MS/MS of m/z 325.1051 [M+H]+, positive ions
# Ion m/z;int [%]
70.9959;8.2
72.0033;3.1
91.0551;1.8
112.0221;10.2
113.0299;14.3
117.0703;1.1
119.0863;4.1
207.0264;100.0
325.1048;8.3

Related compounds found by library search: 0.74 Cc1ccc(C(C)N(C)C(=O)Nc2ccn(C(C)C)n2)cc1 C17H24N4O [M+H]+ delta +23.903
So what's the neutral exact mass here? 324.0966
Formulas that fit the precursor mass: C11H17FN2O8 (+2.9 ppm), C15H20N2O2S2 (+3.7 ppm), C13H22FO4PS (+5.5 ppm); 74 CHNOPSFCl formulas within 10 ppm
Identify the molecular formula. C15H20N2O2S2
What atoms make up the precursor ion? C15H21N2O2S2+
Structure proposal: Cc1ccc(C(C)N(C)S(=O)(=O)c2sc(C)nc2C)cc1
Instrument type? Bruker timsTOF Pro 2
CE: stepped 20/40/60 eV
Collision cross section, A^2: 169.9
